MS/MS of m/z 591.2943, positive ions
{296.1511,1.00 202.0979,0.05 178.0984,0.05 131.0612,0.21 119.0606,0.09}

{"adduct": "[2M+H]+", "neutral_mass": "295.1433", "formula": "C16H17N5O", "smiles": "CN(C)C(=O)c1ccnc(NCc2cnc3ccccn23)c1", "instrument": "Bruker timsTOF Pro 2", "collision_energy": "stepped 20/40/60 eV", "ccs": "230.4"}
